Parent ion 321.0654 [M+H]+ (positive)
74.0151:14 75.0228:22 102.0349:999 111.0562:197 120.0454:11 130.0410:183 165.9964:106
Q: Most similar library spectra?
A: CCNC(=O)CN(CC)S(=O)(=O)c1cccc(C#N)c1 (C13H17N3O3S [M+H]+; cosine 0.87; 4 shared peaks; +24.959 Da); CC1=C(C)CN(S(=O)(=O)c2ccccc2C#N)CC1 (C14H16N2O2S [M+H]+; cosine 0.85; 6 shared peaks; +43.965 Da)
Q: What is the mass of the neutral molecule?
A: 320.0579
Q: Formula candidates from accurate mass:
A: C13H12N4O4S (+0.6 ppm), C9H15ClF2N2O6 (-1.7 ppm), C10H10F6N2O3 (-4.5 ppm), C13H17FO4S2 (+9.0 ppm); 84 CHNOPSFCl formulas within 10 ppm
Q: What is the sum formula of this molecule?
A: C13H12N4O4S
Q: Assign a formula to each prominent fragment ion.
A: 165.9964 C7H4NO2S+; 111.0562 C5H7N2O+; 102.0349 C7H4N+
Q: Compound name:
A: 2-[N-(5-methyl-1,2-oxazol-3-yl)-3-cyanobenzenesulfonamido]acetamide
Q: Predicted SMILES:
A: Cc1cc(N(CC(N)=O)S(=O)(=O)c2cccc(C#N)c2)no1
Q: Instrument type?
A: Bruker timsTOF Pro 2
Q: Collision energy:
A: 40 eV
Q: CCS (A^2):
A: 168.7
